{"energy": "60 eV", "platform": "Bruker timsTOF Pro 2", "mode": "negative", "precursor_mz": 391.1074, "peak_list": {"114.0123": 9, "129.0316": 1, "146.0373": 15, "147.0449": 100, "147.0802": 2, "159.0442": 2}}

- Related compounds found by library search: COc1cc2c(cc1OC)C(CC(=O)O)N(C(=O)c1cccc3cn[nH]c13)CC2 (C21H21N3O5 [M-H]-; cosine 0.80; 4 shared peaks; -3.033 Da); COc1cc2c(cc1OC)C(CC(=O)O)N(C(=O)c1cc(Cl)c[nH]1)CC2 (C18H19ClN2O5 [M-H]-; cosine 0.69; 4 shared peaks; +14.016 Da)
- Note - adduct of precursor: [M-H]-
- Molecular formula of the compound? C19H21ClN2O5
- Annotated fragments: 147.0449 C9H7O2-, 114.0123 C5H5ClN-
- Which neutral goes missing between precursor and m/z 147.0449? C10H13ClN2O3
- Can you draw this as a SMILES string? COc1cc2c(cc1OC)C(CC(=O)O)N(C(=O)c1cc(Cl)cn1C)CC2
- Name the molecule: 2-[2-(4-chloro-1-methyl-1H-pyrrole-2-carbonyl)-6,7-dimethoxy-1,2,3,4-tetrahydroisoquinolin-1-yl]acetic acid
